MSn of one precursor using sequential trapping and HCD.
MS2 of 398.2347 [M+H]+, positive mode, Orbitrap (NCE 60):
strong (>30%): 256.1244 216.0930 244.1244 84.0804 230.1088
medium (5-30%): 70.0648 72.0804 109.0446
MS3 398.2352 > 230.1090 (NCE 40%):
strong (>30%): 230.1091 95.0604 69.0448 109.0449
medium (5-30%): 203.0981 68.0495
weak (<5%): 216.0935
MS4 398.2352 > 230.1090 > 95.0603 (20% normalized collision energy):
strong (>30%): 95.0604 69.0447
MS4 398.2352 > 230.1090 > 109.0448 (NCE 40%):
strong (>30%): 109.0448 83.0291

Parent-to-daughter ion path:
C22H29FN5O+ -(C9H16N2O)-> C13H13FN3+ -(C8H6FN)-> C5H7N2+
C22H29FN5O+ -(C9H16N2O)-> C13H13FN3+ -(C6H7N3)-> C7H6F+
{"formula": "C22H28FN5O", "smiles": "O=C(CN1CCCN(c2ccnc(Cc3ccc(F)cc3)n2)CC1)N1CCCC1"}
